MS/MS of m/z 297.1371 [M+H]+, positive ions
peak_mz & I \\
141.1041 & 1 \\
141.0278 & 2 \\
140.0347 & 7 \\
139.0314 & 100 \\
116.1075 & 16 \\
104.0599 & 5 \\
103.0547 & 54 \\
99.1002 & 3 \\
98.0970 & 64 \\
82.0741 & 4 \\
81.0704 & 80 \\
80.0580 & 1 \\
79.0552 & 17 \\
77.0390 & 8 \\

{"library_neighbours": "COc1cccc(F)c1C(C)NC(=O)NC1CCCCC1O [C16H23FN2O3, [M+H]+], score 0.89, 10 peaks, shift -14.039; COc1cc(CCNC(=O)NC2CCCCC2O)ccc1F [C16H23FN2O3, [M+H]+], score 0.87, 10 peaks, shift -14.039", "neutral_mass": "296.1292", "candidate_formulas": "C11H22FN2O4P (-1.0 ppm), C15H21ClN2O2 (+2.3 ppm), C14H21N2O3P (+2.9 ppm), C13H17F5N2 (-4.6 ppm); 29 CHNOPSFCl formulas within 10 ppm", "formula": "C15H21ClN2O2", "smiles": "CC(NC(=O)NCC1CCCC1O)c1ccccc1Cl", "instrument": "Bruker timsTOF Pro 2", "collision_energy": "40 eV", "ccs": "167.9"}
